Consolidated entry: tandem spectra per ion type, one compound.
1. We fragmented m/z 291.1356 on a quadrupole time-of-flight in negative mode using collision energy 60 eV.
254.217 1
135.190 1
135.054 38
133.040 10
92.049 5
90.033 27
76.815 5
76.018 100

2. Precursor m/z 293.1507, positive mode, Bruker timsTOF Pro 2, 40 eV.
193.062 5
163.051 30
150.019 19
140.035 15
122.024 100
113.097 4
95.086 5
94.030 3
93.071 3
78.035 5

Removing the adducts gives 292.1429 from 291.1356 as [M-H]-, 292.1434 from 293.1507 as [M+H]+.
1. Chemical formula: C15H20N2O4
2. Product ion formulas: from the [M-H]- precursor, 135.054 C7H7N2O-, 133.040 C7H5N2O-, 76.018 C5H2N-
3. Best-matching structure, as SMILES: CN(CCC1CCOCC1)C(=O)c1ccc(C(=O)O)cn1
